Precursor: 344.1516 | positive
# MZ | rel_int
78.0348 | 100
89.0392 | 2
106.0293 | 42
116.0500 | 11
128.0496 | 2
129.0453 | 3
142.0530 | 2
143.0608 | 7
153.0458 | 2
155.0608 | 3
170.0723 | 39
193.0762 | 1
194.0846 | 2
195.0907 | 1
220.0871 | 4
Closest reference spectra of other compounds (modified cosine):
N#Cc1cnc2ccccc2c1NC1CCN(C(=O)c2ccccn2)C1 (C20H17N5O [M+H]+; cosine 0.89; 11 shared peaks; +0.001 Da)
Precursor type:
[M+H]+
Neutral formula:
C20H17N5O
Which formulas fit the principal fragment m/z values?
170.0723 C10H8N3+, 106.0293 C6H4NO+, 78.0348 C5H4N+
What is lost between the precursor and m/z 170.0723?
C10H10N2O
Enter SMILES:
N#Cc1cnc2ccccc2c1NC1CCN(C(=O)c2cccnc2)C1
MS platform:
Bruker timsTOF Pro 2
Which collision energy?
60 eV
Collision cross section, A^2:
182.5
